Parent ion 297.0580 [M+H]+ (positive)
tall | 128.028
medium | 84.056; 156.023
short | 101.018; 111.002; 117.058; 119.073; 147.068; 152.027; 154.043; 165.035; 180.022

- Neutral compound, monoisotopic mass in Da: 296.0499
- Possible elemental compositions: C12H13ClN4OS (+2.9 ppm), C12H12F4O2S (+4.4 ppm), C9H16F4O2S2 (-7.0 ppm), C13H14ClN2O2P (+8.7 ppm), C9H13FN2O6S (+9.8 ppm); 61 CHNOPSFCl formulas within 10 ppm
- Identify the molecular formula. C12H13ClN4OS
- Name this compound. N-(5-chloro-2-methylphenyl)-2-[(1-methyl-1H-1,2,4-triazol-5-yl)sulfanyl]acetamide
- Structure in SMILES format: c1(Cl)ccc(C)c(NC(=O)CSc2ncnn2C)c1
- MS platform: Bruker timsTOF Pro 2
- Collision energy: 40 eV
- CCS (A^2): 164.8
